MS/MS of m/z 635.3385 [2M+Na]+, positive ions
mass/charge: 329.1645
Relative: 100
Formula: C17H23FN2O2
Instrument: Bruker timsTOF Pro 2
Collision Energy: 20 eV
Ccs: 256.4
